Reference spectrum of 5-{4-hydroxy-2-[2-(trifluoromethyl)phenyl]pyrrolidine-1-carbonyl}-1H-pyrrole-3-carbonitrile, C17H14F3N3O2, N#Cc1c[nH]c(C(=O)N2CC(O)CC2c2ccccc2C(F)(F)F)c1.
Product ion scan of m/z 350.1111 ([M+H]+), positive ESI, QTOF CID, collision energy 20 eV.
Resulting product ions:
119.024 ... 5 C6H3N2O+
172.076 ... 4 C11H10NO+
192.083 ... 87
194.078 ... 6
212.089 ... 46 C11H12F2NO+
214.084 ... 14 C11H11F3N+
330.105 ... 100 C17H14F2N3O2+
350.111 ... 31 C17H15F3N3O2+
Ion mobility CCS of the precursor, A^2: 178.0
